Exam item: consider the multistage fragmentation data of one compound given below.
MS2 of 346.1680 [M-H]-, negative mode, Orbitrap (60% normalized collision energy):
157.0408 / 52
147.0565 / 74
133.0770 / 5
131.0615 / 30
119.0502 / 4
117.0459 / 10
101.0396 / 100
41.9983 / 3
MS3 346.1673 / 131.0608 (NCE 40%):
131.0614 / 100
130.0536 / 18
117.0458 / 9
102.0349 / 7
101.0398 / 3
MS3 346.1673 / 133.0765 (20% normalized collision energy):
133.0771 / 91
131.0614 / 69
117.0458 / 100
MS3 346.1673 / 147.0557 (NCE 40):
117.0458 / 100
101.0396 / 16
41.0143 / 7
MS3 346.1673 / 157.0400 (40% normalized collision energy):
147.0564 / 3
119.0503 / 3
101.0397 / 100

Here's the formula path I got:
C20H20N5O-, minus C12H13N3O gives C8H7N2-
C20H20N5O-, minus C12H11N3O gives C8H9N2-
C20H20N5O-, minus C12H13N3 gives C8H7N2O-
C20H20N5O-, minus C11H15N3 gives C9H5N2O-
- Formula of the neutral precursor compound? C20H21N5O
- Molecular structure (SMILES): c12ccccc1c(CC(=O)N1Cc3ncccc3N3CCCC3C1)[nH]n2
